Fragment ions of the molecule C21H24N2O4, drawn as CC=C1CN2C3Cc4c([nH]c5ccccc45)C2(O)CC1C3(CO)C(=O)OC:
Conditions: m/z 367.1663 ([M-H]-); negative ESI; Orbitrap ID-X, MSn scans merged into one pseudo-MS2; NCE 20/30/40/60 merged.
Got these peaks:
321.1239:100[C19H17N2O3-] 119.0502:81[C8H7O-] 175.0875:49 337.1554:41[C20H21N2O3-] 117.0347:23[C8H5O-] 41.9983:22 145.0294:22 201.0667:21 158.0610:17[C10H8NO-] 162.0559:11[C9H8NO2-] 93.0346:6[C6H5O-] 182.0603:6[C12H8NO-] 132.0580:5[C9H8O-] 131.0376:4 157.0533:4[C10H7NO-] 144.0454:3[C9H6NO-] 367.1650:3[C21H23N2O4-] 181.0764:3[C12H9N2-] 154.0655:2
